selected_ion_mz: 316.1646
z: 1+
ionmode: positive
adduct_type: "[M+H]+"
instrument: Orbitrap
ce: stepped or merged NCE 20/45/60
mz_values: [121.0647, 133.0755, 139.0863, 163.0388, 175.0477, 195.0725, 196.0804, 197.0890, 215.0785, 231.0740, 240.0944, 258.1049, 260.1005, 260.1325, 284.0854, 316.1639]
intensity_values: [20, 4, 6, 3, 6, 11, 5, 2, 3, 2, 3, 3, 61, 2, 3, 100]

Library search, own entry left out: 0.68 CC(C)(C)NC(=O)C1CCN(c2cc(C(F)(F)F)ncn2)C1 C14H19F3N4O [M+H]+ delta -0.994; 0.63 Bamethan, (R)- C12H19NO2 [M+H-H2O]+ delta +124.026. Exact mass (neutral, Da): 315.1583. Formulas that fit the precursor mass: C14H25ClF3NO (-1.1 ppm), C17H21N3O3 (-3.1 ppm), C8H23FN7O3P (-3.4 ppm); 16 CHNOPSFCl formulas within 5 ppm. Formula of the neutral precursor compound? C17H21N3O3. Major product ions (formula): 139.0863 C7H11N2O+; 133.0755 C8H9N2+; 121.0647 C8H9O+. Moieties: amide, methoxy, benzene ring, pyrimidine. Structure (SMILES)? COc1ccc(CNC(=O)Cn2cnc(C(C)C)cc2=O)cc1.
